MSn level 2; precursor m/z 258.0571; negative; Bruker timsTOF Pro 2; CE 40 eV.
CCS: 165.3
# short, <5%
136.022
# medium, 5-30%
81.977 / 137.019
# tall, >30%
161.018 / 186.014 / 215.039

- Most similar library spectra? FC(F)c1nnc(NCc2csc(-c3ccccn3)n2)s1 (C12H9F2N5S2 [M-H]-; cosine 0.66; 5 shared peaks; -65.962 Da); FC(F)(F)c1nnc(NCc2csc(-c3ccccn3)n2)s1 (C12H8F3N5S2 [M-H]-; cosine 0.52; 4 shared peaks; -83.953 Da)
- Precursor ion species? [M-H]-
- Exact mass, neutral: 259.0640
- Which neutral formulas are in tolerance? C12H12F3NS (+0.5 ppm), C10H9N7S (+1.4 ppm), C9H19ClFNS2 (+4.7 ppm), C7H15F2N3OS2 (+7.4 ppm), C10H6FN7O (+10.0 ppm); 31 CHNOPSFCl formulas within 10 ppm
- Formula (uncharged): C10H9N7S
- Proposed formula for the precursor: C10H8N7S-
- From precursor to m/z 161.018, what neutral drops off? C2H3N5
- Please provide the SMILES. c1ccc(-c2nc(CNc3nnn[nH]3)cs2)nc1
